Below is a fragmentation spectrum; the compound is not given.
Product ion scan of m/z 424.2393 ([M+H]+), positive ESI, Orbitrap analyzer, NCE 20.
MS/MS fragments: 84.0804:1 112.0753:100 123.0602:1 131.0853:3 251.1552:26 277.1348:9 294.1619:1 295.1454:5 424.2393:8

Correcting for [M+H]+, the parent compound comes out at 424.2393 - 1.0073 = 423.2320 Da.
Against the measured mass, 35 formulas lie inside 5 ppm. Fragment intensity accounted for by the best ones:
C25H30FN3O2 -0.4 ppm, 100%
C16H32F2N7O2P -0.7 ppm, 100%
C22H31F2N3O3 -3.1 ppm, 100%
In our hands C25H30FN3O2 and C22H31F2N3O3 covered the product ions equally; we went with C25H30FN3O2 (-0.4 ppm, RDBE 12).
Identify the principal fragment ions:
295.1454 C18H19N2O2+, loss of C7H12FN
277.1348 C15H18FN2O2+, loss of C10H13N
251.1552 C14H20FN2O+, loss of C11H11NO
112.0753 C6H10NO+, loss of C19H21FN2O
Matched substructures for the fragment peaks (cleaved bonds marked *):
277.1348 *C(=O)N1CCC(C(=O)NCc2ccc(C)c(F)c2)CC1
251.1552 *N1CCC(C(=O)NCc2ccc(C)c(F)c2)CC1
The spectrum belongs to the C25H30FN3O2 compound c1ccccc1C1CC(NC(=O)N2CCC(C(=O)NCc3ccc(C)c(F)c3)CC2)C1.
